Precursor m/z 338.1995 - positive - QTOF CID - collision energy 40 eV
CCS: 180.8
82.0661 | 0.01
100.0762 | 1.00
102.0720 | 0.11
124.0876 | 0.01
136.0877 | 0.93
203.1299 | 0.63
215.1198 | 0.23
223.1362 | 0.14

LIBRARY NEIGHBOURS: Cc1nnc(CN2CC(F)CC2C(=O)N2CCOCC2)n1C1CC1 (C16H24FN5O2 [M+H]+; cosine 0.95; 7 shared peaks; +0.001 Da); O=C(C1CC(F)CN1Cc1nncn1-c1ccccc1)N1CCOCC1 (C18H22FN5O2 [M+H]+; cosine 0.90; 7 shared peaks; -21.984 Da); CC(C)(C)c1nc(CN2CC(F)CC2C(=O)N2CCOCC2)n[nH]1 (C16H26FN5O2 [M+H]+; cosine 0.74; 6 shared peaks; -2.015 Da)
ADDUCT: [M+H]+
FORMULA: C16H24FN5O2
SMILES: O=C(C1CC(F)CN1Cc1nnc2n1CCCC2)N1CCOCC1
